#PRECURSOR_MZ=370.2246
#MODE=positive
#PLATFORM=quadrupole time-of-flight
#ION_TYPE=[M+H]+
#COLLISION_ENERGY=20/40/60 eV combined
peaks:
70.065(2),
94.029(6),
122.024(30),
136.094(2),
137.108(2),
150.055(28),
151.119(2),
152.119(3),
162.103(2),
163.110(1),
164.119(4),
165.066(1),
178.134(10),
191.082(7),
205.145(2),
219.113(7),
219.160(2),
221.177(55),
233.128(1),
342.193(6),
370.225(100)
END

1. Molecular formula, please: C20H27N5O2
2. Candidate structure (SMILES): c1c(C)nc(C(C)C)nc1N1CCN(C(=O)c2cccnc2OCC)CC1
